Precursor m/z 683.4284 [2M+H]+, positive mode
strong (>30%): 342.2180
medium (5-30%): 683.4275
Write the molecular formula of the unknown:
C20H27N3O2
Instrument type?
Bruker timsTOF Pro 2
CE:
20 eV
CCS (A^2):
256.3
